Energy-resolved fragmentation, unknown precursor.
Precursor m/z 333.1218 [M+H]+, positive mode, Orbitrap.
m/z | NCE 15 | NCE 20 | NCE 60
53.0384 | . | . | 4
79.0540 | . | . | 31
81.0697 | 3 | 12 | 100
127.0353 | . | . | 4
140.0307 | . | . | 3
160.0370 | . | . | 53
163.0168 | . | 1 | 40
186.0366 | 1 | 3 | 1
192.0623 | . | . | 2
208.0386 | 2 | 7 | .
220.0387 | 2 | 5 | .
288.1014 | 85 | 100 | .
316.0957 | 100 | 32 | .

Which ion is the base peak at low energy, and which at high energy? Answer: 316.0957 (C15H14F4NO2+) and 81.0697 (C6H9+), respectively.
1. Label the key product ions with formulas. 316.0957 C15H14F4NO2+, 288.1014 C14H14F4NO+, 163.0168 C7H3F4+, 160.0370 C7H5F3N+, 81.0697 C6H9+, 79.0540 C6H7+
2. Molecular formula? C15H16F4N2O2
3. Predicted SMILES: NC(=O)C1(CNC(=O)C(F)(F)c2c(F)cccc2F)CCCC1
